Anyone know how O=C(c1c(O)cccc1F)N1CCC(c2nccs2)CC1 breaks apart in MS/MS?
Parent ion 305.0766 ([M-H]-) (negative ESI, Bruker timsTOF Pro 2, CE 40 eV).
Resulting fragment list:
305.077 / 26 C15H14FN2O2S-, 244.066 / 8, 180.046 / 10, 167.065 / 40 C8H11N2S-, 160.040 / 12 C9H6NO2-, 111.025 / 100 C6H4FO-, 110.017 / 6 C6H3FO-, 91.019 / 8 C6H3O-
CCS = 170.7
